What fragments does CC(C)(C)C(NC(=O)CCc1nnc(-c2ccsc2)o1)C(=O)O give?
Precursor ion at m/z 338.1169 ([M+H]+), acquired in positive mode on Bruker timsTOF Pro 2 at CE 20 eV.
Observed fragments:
338.1167(112) <C15H20N3O4S+>,320.1060(31) <C15H18N3O3S+>,294.1103(32),292.1116(373) <C14H18N3O2S+>,209.0195(54),207.0228(1000) <C9H7N2O2S+>
